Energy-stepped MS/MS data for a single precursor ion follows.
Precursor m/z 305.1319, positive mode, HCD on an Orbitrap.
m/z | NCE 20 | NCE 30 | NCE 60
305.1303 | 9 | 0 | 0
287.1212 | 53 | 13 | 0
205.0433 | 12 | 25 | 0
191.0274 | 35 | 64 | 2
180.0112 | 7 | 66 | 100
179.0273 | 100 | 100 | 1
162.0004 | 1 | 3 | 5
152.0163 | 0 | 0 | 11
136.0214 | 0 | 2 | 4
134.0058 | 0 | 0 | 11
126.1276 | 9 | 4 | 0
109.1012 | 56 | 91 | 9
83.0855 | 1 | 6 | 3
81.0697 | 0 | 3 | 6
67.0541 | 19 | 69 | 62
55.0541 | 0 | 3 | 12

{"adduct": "[M+H]+", "fragments": "287.1212 C16H19N2OS+, 205.0433 C10H9N2OS+, 191.0274 C9H7N2OS+, 179.0273 C8H7N2OS+, 134.0058 C7H4NS+, 109.1012 C8H13+, 67.0541 C5H7+, 55.0541 C4H7+", "formula": "C16H20N2O2S", "smiles": "O=C(NCC(O)C1CCCCC1)c1nc2ccccc2s1"}
